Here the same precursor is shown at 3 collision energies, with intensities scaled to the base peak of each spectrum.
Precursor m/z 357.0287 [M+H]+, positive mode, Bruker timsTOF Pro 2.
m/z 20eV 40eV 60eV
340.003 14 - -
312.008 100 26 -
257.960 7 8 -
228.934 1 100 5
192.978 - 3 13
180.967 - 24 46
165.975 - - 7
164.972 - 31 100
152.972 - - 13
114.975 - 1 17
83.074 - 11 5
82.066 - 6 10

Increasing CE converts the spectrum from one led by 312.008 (C11H10ClF3NO2S+) to one led by 164.972 (C6HClF3+).
Label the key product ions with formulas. 340.003 C12H10ClF3NO3S+; 312.008 C11H10ClF3NO2S+; 228.934 C6HClF3O2S+; 164.972 C6HClF3+; 83.074 C5H9N+
Formula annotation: C12H12ClF3N2O3S
Connectivity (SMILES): NC(=O)C1CCN(S(=O)(=O)c2c(F)cc(F)c(Cl)c2F)CC1
